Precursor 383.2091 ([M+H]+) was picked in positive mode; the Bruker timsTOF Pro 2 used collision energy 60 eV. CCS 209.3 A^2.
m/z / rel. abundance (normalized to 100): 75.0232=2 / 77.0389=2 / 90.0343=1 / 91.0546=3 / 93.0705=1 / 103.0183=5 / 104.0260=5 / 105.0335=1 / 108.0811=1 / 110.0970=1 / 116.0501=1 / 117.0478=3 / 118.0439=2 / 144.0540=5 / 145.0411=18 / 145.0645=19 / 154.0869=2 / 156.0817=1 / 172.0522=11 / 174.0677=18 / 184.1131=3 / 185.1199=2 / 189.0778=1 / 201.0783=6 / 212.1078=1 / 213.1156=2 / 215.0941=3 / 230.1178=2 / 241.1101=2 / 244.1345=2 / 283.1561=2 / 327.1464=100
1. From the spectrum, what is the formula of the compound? C21H26N4O3
2. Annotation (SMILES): CC(C)(C)OC(=O)C12CCCC1CN(C(=O)c1ccc(-n3cnnc3)cc1)C2
3. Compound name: tert-butyl (3aS,6aR)-2-[4-(4H-1,2,4-triazol-4-yl)benzoyl]-octahydrocyclopenta[c]pyrrole-3a-carboxylate
